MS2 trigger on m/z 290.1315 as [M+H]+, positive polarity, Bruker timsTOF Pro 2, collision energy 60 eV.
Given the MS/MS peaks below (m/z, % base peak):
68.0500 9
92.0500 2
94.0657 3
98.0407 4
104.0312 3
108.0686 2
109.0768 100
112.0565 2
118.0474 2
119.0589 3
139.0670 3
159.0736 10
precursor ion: C12H18F2N3O3+
fragments: 159.0736 C7H9F2N2+, 139.0670 C7H8FN2+, 94.0657 C6H8N+, 68.0500 C4H6N+
formula: C12H17F2N3O3
groups: ester, amide, methoxy, pyrazole
smiles: COC(=O)C(C)NC(=O)Cc1c(C)nn(C(F)F)c1C
